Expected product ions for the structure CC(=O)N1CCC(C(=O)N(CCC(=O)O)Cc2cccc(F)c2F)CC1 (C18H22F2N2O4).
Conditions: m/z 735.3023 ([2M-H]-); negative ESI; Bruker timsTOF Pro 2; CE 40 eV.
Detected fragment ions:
>30%: m/z 295.1263 [C15H17F2N2O2-] 367.1470 [C18H21F2N2O4-]
5-30%: m/z 214.0685 [C10H10F2NO2-] 275.1199 [C15H16FN2O2-]
<5%: m/z 233.1082
Collision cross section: 266.0
